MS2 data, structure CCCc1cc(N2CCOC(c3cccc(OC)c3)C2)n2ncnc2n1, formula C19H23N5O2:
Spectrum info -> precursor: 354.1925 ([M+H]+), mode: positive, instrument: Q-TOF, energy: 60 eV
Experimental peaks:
95.035:75 107.048:19 109.052:56 133.064:15 134.062:33 137.083:97 148.075:86 162.080:27 163.099:16 174.078:30 175.086:100 177.113:26 190.109:27 204.125:30
